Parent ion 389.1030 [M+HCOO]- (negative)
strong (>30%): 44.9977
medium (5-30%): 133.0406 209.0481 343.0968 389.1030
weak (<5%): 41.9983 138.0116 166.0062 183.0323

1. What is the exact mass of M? 344.1040
2. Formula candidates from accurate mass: C17H17ClN4O2 (+2.3 ppm), C8H18F5N4O3P (+3.3 ppm), C12H22FO8P (+3.4 ppm), C15H13F5N4 (-3.6 ppm), C15H13FN6O3 (+4.3 ppm); 49 CHNOPSFCl formulas within 5 ppm
3. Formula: C17H17ClN4O2
4. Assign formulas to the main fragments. 343.0968 C17H16ClN4O2-, 209.0481 C10H10ClN2O-, 133.0406 C7H5N2O-
5. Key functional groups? urea, benzene ring, furan, pyrazole, aryl chloride
6. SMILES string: O=C(NCCn1cc(-c2ccoc2)cn1)NCc1ccc(Cl)cc1
7. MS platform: Orbitrap ID-X, MSn scans merged into one pseudo-MS2
8. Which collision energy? NCE 15/20/40/60 merged
